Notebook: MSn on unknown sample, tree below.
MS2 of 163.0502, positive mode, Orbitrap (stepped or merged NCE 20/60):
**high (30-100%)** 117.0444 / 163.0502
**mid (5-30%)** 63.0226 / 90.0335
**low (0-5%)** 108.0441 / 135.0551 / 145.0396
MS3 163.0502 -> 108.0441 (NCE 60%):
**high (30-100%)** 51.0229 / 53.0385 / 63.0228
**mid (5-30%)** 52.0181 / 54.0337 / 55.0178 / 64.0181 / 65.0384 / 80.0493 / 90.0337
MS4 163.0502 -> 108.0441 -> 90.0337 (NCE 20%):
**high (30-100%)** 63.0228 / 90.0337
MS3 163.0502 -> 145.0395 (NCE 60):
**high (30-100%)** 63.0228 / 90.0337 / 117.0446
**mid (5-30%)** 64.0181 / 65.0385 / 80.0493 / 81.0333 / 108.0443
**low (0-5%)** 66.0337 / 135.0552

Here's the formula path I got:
C8H7N2O2+ -(C2HNO)-> C6H6NO+ -(H2O)-> C6H4N+
C8H7N2O2+ -(H2O)-> C8H5N2O+
Question: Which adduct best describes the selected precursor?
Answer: [M+H]+
Question: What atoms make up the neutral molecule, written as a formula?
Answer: C8H6N2O2
Question: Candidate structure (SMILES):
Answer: O=C(O)c1c[nH]c2cccnc12
